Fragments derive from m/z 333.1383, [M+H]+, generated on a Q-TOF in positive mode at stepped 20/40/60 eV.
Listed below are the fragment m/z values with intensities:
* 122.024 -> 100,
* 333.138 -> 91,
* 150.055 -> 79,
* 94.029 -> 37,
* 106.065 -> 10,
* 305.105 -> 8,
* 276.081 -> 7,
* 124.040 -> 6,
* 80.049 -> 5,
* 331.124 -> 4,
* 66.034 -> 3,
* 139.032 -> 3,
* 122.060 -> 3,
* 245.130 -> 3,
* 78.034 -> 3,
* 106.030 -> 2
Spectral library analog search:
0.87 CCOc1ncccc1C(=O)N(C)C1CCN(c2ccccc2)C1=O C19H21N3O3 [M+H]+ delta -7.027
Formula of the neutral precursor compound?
C16H20N4O2S
Exercise: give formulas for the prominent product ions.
305.105 C14H17N4O2S+, 276.081 C13H14N3O2S+, 150.055 C8H8NO2+, 124.040 C6H6NO2+, 122.024 C6H4NO2+, 106.065 C7H8N+, 94.029 C5H4NO+, 80.049 C5H6N+
Chemical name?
2-ethoxy-N-{5-ethyl-4H,5H,6H,7H-[1,3]thiazolo[5,4-c]pyridin-2-yl}pyridine-3-carboxamide
Output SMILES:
CCOc1ncccc1C(=O)Nc1nc2c(s1)CN(CC)CC2
